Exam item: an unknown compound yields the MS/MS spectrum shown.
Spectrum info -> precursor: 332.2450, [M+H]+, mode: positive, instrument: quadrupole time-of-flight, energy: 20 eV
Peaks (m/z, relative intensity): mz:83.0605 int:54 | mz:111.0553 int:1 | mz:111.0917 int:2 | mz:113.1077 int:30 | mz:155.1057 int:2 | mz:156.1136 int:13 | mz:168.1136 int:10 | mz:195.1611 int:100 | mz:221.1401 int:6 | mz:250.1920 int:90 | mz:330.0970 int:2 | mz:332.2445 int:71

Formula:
C18H29N5O
Elucidated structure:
CCN1CCN(C(=O)NCCC2=CCCC2)CC1c1nccn1C
What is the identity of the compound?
N-[2-(cyclopent-1-en-1-yl)ethyl]-4-ethyl-3-(1-methyl-1H-imidazol-2-yl)piperazine-1-carboxamide
